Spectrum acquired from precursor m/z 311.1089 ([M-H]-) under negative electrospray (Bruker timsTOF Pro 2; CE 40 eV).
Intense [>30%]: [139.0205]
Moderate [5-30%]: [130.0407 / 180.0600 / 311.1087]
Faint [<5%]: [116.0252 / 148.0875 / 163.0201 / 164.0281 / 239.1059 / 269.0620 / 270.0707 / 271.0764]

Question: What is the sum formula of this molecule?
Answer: C15H16N6S
Question: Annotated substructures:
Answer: pyrimidine
Question: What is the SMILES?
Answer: Cc1nc(Sc2nnc(C3CC3)n2C2CC2)c2cc[nH]c2n1
